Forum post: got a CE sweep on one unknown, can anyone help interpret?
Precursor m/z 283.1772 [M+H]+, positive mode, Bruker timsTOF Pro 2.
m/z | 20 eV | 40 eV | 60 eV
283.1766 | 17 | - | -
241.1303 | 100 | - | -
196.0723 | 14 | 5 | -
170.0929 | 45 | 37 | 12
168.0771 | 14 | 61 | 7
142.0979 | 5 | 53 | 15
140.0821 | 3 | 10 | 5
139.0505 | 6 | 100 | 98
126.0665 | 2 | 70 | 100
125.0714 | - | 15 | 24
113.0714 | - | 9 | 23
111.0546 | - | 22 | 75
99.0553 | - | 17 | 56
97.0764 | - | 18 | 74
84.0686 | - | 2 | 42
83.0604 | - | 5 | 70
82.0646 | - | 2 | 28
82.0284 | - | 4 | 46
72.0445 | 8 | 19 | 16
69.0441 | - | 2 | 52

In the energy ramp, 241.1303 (C10H17N4O3+) starts as the base peak and 126.0665 (C5H8N3O+) ends as it.
1. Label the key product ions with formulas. 241.1303 C10H17N4O3+, 196.0723 C8H10N3O3+, 170.0929 C7H12N3O2+, 168.0771 C7H10N3O2+, 142.0979 C6H12N3O+, 139.0505 C6H7N2O2+, 126.0665 C5H8N3O+, 125.0714 C6H9N2O+
2. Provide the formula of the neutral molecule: C13H22N4O3
3. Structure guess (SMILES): CCN(C(=O)N1CCN2C(=O)C(=O)NCC2C1)C(C)C
